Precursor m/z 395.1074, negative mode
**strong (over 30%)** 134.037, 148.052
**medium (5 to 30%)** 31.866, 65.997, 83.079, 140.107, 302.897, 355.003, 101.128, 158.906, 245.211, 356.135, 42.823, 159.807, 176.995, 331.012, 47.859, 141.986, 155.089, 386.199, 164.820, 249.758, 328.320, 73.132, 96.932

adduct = [M-H]-
candidate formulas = C21H20N2O4S (+0.8 ppm), C10H20ClF3N6O5 (+2.8 ppm), C14H22F5O5P (+5.5 ppm), C12H27F2N2O4PS2 (+7.3 ppm); 180 CHNOPSFCl formulas within 10 ppm
formula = C21H20N2O4S
fragments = 148.052 C9H8O2-, 134.037 C8H6O2-, 65.997 C3NO-
groups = amide; methoxy; benzene ring; thiazole
smiles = C1Oc2ccc(OC)cc2CC1C(=O)Nc1cccc(OCc2cscn2)c1
name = 6-methoxy-N-{3-[(1,3-thiazol-4-yl)methoxy]phenyl}-3,4-dihydro-2H-1-benzopyran-3-carboxamide
instrument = Bruker timsTOF Pro 2
collision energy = 40 eV
ccs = 220.1
